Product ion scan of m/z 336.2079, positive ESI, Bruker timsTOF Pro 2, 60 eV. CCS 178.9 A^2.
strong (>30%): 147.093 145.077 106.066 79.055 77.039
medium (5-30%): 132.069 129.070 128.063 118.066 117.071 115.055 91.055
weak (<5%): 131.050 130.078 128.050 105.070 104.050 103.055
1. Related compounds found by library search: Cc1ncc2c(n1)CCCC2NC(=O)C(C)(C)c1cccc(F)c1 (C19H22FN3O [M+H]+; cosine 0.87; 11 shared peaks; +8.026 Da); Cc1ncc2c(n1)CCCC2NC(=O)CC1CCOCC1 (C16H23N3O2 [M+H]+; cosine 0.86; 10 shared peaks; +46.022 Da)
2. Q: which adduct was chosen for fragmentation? [M+H]+
3. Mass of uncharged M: 335.1998
4. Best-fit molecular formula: C21H25N3O
5. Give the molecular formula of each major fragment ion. 147.093 C9H11N2+; 145.077 C9H9N2+; 106.066 C7H8N+; 79.055 C6H7+; 77.039 C6H5+
6. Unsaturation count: 11
7. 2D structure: c1(CCC2(C(=O)NC3CCCc4nc(C)ncc43)CC2)ccccc1
